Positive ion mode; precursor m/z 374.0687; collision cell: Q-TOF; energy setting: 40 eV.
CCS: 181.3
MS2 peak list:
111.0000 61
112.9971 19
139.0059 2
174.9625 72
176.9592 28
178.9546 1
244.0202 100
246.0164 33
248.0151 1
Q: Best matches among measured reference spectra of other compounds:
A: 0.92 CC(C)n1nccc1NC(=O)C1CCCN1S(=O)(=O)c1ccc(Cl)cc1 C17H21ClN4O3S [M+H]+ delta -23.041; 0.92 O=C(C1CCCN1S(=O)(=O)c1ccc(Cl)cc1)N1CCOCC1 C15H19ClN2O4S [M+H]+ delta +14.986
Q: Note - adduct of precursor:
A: [M+NH4]+
Q: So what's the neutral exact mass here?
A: 356.0346
Q: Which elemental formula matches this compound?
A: C13H13ClN4O4S
Q: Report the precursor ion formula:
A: C13H17ClN5O4S+
Q: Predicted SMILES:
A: C1CCC(c2nc(C(N)=O)no2)N1S(=O)(=O)c1cccc(Cl)c1
Q: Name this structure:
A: 5-[1-(3-chlorobenzenesulfonyl)pyrrolidin-2-yl]-1,2,4-oxadiazole-3-carboxamide
